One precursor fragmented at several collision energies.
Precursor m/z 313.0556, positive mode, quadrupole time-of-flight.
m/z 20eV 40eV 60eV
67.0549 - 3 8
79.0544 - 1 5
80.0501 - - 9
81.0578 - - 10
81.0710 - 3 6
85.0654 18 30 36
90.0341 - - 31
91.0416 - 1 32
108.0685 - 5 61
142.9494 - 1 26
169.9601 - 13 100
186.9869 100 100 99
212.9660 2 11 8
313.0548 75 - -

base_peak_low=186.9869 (C6H8BrN2+); base_peak_high=169.9601 (C6H5BrN+)
adduct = [M+H]+
formula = C13H17BrN2O2
smiles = Cc1cc(NC(=O)CC2CCCCO2)ncc1Br
